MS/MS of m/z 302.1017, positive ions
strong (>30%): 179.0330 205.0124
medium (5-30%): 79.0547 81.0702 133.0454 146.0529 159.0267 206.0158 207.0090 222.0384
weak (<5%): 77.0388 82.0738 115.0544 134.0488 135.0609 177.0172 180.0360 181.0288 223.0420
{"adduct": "[M+H-NH3]+", "neutral_mass": "318.1202", "candidate_formulas": "C16H18N2O5 (-1.9 ppm), C17H19FN2OS (+2.4 ppm), C9H15FN8O4 (+3.0 ppm); 56 CHNOPSFCl formulas within 10 ppm", "formula": "C17H19FN2OS", "diagnostic_ions": "77.0388 = phenyl", "rdbe": "9", "smiles": "NC1CCC(NC(=O)c2cc(-c3ccc(F)cc3)cs2)CC1", "instrument": "Bruker timsTOF Pro 2", "collision_energy": "40 eV", "ccs": "174.1"}
